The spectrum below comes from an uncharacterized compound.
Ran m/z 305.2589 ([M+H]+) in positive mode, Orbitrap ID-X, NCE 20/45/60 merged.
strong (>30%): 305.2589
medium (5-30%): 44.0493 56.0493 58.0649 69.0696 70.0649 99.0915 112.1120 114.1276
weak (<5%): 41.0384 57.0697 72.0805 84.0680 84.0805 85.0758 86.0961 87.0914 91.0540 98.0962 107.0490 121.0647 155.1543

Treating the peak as [M+H]+ leaves a neutral of 305.2589 - 1.0073 = 304.2516 Da.
Against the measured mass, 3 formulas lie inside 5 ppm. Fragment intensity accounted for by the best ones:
C19H32N2O +0.5 ppm, 100%
C16H33FN2O2 -3.2 ppm, 90%
C17H37O2P -4.9 ppm, 10%
Fragment-based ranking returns C19H32N2O; error = +0.5 ppm, RDBE = 5.
Explaining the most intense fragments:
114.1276 C7H16N+, loss of C12H17NO
112.1120 C7H14N+, loss of C12H19NO
99.0915 C5H11N2+, loss of C14H22O
70.0649 C4H8N+, loss of C15H25NO
69.0696 C5H9+, loss of C14H24N2O
58.0649 C3H8N+, loss of C16H25NO
44.0493 C2H6N+, loss of C17H27NO
Substructures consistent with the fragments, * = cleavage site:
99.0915 *CN1CCNCC1
70.0649 *CCNCC*
69.0696 *CCCCC*
Answer: C19H32N2O, CC(C)(C)c1ccccc1OCCCCCN1CCNCC1
